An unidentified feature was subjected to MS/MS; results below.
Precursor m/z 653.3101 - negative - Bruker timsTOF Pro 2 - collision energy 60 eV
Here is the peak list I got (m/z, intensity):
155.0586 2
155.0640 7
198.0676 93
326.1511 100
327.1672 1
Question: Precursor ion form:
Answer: [2M-H]-
Question: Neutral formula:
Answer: C18H21N3O3
Question: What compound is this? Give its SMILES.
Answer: CCC(CC)(CNC(=O)c1cncnc1-c1ccccc1)C(=O)O
